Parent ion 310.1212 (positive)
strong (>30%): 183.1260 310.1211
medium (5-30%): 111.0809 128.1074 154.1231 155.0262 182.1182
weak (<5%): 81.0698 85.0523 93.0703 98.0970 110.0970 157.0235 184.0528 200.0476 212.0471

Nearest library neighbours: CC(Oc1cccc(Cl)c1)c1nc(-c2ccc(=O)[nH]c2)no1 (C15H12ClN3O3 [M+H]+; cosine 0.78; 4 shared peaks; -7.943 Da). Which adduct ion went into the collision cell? [M+H]+. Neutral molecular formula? C16H20ClNO3. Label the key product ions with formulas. 183.1260 C10H17NO2+; 155.0262 C8H8ClO+; 154.1231 C9H16NO+. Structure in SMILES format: CC(Oc1cccc(Cl)c1)C(=O)N1CC2(CCOCC2)C1. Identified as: 2-(3-chlorophenoxy)-1-{7-oxa-2-azaspiro[3.5]nonan-2-yl}propan-1-one. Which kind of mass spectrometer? Bruker timsTOF Pro 2. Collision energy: 20 eV. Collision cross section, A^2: 175.5.
